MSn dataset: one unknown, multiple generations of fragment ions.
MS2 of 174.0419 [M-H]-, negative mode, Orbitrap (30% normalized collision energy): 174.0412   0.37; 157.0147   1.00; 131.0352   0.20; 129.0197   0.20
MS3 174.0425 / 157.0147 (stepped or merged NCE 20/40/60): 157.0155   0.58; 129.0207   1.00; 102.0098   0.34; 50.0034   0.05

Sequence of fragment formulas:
C7H4N5O-, minus H3N gives C7HN4O-
formula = C7H5N5O
class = Organoheterocyclic compounds / Pyrrolopyrimidines
name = 2-AMINO-4-OXO-4,7-DIHYDRO-3H-PYRROLO[2,3-D]PYRIMIDINE-5-CARBONITRILE
smiles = N#Cc1c[nH]c2[nH]c(N)nc(=O)c12
reported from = Streptomyces qinglanensis, Escherichia coli
